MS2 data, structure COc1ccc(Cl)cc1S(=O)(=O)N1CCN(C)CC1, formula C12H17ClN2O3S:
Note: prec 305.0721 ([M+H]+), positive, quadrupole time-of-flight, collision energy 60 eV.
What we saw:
strong (>30%): 70.067 75.023 77.039 111.000
medium (5-30%): 58.065 74.014 94.040 99.092 100.100 125.988
weak (<5%): 111.997 140.011 146.109 154.006 170.017
